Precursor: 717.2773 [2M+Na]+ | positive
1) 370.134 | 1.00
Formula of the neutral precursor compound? C18H19F2N3O2. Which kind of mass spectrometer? Bruker timsTOF Pro 2. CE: stepped 20/40/60 eV. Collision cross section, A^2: 261.1.
